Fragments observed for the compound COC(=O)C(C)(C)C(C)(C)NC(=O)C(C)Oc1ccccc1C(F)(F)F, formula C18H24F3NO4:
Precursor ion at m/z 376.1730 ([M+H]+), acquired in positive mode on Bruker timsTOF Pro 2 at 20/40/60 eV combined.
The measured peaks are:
- strong (30-100%): 73.0649 [C4H9O+], 83.0857 [C6H11+], 146.0607, 166.0669, 189.0531 [C9H8F3O+], 214.0681, 274.1055 [C13H15F3NO2+], 344.1471 [C17H21F3NO3+]
- medium (5-30%): 91.0543 [C7H7+], 119.0496 [C8H7O+], 120.0457, 143.0310, 143.1072 [C8H15O2+], 149.0402 [C9H6FO+], 234.0742 [C10H11F3NO2+], 376.1733 [C18H25F3NO4+]
- weak (0-5%): 115.1118 [C7H15O+], 169.0463 [C9H7F2O+], 316.1514 [C16H21F3NO2+], 356.1664 [C18H24F2NO4+]
CCS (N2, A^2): 178.5
